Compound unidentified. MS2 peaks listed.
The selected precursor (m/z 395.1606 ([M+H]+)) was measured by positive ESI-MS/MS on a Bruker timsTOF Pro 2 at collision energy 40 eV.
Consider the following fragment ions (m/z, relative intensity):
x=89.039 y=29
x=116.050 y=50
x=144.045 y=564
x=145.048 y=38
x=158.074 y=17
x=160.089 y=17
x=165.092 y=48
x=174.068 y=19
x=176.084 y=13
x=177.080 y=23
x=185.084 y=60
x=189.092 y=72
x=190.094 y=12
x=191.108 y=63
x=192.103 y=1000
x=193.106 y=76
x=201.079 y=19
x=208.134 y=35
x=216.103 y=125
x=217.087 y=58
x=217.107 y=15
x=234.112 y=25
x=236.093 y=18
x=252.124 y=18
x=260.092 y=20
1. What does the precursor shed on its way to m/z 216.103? C9H9NO3
2. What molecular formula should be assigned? C22H22N2O5
3. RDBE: 13
4. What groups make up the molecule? carboxylic acid; amide; methoxy; benzene ring; indole
5. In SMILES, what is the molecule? C(C(=O)O)C1c2cc(OC)c(OC)cc2CCN1C(=O)c1cc2ccccc2[nH]1
